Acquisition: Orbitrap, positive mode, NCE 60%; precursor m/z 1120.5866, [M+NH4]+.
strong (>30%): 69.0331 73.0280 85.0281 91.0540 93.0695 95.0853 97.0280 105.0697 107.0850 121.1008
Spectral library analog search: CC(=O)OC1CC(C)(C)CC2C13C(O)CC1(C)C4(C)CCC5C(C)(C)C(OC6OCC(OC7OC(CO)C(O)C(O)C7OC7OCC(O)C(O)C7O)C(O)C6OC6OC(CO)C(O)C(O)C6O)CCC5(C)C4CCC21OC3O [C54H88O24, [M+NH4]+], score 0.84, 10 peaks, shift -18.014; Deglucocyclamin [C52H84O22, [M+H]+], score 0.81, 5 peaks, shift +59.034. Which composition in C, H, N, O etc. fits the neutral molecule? C54H86O23. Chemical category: Triterpenoids. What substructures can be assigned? ester; alcohol; glycoside; steroid-type tetracycle. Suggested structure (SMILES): OC1COC(OC2C(O)C(CO)OC(OC3C(O)COC(OC4CCC5(C)C(CCC6(C)C5CCC5C7C8(CC56CO8)OC(C(C)C(=C)C)C(OC(C)=O)C7(C)O)C4(C)C)C3OC3OC(CO)C(O)C3O)C2O)C(O)C1O.
